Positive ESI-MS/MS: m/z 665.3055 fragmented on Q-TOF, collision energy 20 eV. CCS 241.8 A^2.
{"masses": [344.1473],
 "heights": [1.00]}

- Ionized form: [2M+Na]+
- Anyone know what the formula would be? C17H23NO5
